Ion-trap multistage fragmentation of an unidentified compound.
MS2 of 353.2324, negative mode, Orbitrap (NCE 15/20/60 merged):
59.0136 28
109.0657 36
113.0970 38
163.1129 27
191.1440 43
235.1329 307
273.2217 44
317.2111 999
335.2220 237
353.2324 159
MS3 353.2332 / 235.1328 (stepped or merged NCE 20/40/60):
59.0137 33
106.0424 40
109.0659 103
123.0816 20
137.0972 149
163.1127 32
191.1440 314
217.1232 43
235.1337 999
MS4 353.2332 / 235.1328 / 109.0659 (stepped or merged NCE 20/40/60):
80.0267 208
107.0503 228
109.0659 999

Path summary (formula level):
C20H33O5-, minus C6H14O2 gives C14H19O3-, minus C7H10O2 gives C7H9O-
Adduct: [M-H]-
Formula: C20H34O5
Class: Lipids and lipid-like molecules > Fatty Acyls
Smiles: C(CCC)CC(O)C=CC1C(O)CC(=O)C1CCCCCCC(=O)O
Name: alprostadil
